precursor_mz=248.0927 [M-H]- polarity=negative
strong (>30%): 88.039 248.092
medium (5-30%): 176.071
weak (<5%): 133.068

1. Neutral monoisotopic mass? 249.1001
2. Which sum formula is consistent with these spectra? C13H15NO4
3. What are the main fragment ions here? 176.071 C10H10NO2-, 88.039 C3H6NO2-
4. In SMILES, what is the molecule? O=C(O)CCNC(=O)C1CCOc2ccccc21
5. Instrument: Bruker timsTOF Pro 2
6. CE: 20 eV
7. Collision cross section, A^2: 167.9
